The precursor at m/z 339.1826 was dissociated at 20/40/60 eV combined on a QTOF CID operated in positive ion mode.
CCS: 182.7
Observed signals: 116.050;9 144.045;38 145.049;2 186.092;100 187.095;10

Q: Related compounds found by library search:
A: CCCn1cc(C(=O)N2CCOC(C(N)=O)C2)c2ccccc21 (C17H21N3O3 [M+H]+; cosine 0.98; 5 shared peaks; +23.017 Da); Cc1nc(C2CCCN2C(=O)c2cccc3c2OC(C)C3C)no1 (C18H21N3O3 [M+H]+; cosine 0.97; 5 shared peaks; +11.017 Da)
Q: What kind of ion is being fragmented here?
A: [M+H]+
Q: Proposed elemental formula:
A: C19H22N4O2
Q: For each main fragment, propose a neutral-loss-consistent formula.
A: 186.092 C12H12NO+, 144.045 C9H6NO+, 116.050 C8H6N+
Q: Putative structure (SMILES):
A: n1(CCC)cc(C(=O)N2CCCC2c2noc(C)n2)c2ccccc21
